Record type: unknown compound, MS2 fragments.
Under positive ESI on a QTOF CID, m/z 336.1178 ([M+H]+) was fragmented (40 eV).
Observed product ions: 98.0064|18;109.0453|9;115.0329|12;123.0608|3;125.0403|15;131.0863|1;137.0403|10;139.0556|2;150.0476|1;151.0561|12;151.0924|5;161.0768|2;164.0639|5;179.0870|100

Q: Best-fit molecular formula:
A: C16H18FN3O2S
Q: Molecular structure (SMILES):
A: CC1(C)CC(NC(=O)NCc2cscn2)c2ccc(F)cc2O1
